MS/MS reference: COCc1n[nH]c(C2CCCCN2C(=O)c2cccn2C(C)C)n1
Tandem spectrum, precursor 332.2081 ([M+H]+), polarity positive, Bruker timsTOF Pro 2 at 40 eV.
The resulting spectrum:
94.029 (73, C5H4NO+), 135.093 (4, C8H11N2+), 136.077 (100, C8H10NO+), 148.088 (4, C8H10N3+), 163.087 (5, C9H11N2O+), 191.094 (9, C9H11N4O+), 223.119 (2, C10H15N4O2+)
CCS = 179.4
